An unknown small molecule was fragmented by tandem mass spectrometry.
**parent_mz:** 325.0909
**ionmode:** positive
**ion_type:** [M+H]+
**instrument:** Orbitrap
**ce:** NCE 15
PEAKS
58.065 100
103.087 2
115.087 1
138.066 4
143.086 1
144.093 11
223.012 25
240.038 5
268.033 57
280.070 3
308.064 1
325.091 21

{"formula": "C15H21BrN2O", "smiles": "CC(C)(N)C(=O)NCC1(Cc2cccc(Br)c2)CC1"}
